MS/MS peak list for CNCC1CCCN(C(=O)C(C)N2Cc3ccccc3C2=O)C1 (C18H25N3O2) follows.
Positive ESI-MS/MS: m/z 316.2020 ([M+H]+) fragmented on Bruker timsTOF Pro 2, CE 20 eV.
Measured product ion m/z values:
{316.2024 / 100, 188.0711 / 57, 160.0762 / 64, 129.1390 / 4}
